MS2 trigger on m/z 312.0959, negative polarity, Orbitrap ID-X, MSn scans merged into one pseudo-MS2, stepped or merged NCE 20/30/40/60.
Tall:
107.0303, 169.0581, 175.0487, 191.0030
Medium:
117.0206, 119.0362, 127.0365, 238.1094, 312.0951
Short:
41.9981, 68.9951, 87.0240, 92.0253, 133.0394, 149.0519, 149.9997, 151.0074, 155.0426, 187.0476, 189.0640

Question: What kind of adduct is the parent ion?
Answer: [M-H]-
Question: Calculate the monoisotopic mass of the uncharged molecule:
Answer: 313.1038
Question: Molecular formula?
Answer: C14H14F3N3O2
Question: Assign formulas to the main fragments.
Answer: 189.0640 C8H8F3N2-; 175.0487 C7H6F3N2-; 169.0581 C8H7F2N2-; 68.9951 CF3-; 41.9981 CNO-
Question: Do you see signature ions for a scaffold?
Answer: 41.9981 = cyanate
Question: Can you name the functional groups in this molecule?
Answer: amide; furan; pyrazole; trifluoromethyl
Question: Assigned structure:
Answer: C(C(=O)NCc1ccco1)n1nc(C(F)(F)F)cc1C1CC1
